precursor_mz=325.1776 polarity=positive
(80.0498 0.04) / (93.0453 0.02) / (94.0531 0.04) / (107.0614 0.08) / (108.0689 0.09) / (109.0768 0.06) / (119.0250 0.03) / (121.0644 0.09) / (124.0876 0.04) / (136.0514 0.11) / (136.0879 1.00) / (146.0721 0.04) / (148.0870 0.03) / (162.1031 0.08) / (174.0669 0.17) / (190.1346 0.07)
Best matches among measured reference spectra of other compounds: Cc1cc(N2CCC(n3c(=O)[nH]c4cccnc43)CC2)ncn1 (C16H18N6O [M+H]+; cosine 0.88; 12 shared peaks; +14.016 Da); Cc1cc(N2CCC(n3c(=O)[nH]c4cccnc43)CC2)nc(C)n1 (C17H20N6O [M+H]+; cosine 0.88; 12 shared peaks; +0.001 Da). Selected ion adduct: [M+H]+. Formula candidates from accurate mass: C17H20N6O (+1.4 ppm), C22H22F2 (+4.2 ppm), C17H25FN2OS (+9.8 ppm); 35 CHNOPSFCl formulas within 10 ppm. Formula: C17H20N6O. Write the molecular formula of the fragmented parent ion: C17H21N6O+. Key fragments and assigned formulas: 174.0669 C9H8N3O+; 136.0879 C7H10N3+; 136.0514 C6H6N3O+. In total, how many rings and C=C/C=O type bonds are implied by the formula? 11. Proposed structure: CCc1cc(N2CCC(n3c(=O)[nH]c4cccnc43)CC2)ncn1. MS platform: Bruker timsTOF Pro 2. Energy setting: 60 eV. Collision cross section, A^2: 181.9.
